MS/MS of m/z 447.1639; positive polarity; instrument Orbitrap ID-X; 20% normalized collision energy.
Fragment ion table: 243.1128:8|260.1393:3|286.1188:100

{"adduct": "[M+H]+", "candidate_formulas": "C22H21F3N4O3 (+0.1 ppm), C26H29Cl2FO (-3.0 ppm), C22H24ClF5N2 (+4.0 ppm), C16H32ClN2O8P (-4.2 ppm); 119 CHNOPSFCl formulas within 5 ppm", "formula": "C22H21F3N4O3", "smiles": "CCOc1ccc(-c2ccc(=O)n(CCNC(=O)Nc3ccc(C(F)(F)F)cc3)n2)cc1"}
